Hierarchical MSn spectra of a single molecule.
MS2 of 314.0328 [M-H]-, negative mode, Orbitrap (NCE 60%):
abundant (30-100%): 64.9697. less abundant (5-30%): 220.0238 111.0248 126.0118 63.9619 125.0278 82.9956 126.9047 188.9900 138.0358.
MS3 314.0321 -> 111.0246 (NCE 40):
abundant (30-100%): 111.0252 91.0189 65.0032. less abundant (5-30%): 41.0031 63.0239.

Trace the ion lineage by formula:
C13H13FNO3S2- -(C7H9NO2S2)-> C6H4FO-
- Best-fit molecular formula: C13H14FNO3S2
- Structure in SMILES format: CCOc1ccc(S(=O)(=O)NCc2ccsc2)cc1F
